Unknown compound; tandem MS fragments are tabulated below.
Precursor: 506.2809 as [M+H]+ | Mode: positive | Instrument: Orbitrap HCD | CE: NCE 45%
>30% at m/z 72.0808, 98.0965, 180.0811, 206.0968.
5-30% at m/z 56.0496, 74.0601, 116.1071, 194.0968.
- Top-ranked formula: C33H35N3O2
- What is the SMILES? CC(C)NCC(O)COC(Cn1c2ccccc2c2ccccc21)Cn1c2ccccc2c2ccccc21
